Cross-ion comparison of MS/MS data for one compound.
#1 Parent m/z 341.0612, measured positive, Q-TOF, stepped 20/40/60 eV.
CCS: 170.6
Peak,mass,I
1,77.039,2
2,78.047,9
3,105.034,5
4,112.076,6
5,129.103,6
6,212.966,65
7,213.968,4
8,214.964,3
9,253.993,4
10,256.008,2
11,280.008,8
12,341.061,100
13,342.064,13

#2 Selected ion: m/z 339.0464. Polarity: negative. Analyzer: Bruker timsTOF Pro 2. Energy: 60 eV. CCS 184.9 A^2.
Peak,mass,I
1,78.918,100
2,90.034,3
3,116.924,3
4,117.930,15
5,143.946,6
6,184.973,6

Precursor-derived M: 340.0539 from 341.0612 as [M+H]+, 340.0537 from 339.0464 as [M-H]-.
formula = C13H17BrN4O2
fragments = from the [M-H]- precursor, 184.973 C6H6BrN2-; 78.918 Br-
smiles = O=C(c1[nH]nc(C2CC2)c1Br)N1CCOC2CNCC21
